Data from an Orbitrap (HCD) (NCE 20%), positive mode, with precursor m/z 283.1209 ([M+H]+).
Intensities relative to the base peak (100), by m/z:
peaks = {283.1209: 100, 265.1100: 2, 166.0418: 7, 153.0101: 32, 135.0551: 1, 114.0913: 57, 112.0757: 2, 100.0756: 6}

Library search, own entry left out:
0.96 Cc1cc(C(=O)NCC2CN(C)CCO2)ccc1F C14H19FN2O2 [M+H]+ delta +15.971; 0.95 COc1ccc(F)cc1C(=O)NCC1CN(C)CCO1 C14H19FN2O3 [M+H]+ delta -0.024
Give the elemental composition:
C14H19ClN2O2
What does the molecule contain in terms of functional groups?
amide; tertiary amine; benzene ring; morpholine; aryl chloride
Compound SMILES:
Cc1ccc(C(=O)NCC2CN(C)CCO2)cc1Cl
